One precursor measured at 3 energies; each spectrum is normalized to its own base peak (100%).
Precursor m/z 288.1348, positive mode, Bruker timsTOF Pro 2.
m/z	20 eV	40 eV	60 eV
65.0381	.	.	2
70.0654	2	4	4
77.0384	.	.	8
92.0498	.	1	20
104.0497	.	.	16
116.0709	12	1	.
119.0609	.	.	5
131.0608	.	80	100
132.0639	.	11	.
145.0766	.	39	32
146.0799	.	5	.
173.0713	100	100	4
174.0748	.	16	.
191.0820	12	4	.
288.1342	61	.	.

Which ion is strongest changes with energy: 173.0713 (C10H9N2O+) at the low end, 131.0608 (C8H7N2+) at the high end.
Precursor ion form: [M+H]+
Assign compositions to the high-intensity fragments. 173.0713 C10H9N2O+; 145.0766 C9H9N2+; 131.0608 C8H7N2+; 116.0709 C5H10NO2+; 104.0497 C7H6N+; 92.0498 C6H6N+
What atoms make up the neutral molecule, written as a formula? C15H17N3O3
Structural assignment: C1(C(=O)O)CCCN1C(=O)CCc1nc2ccccc2[nH]1
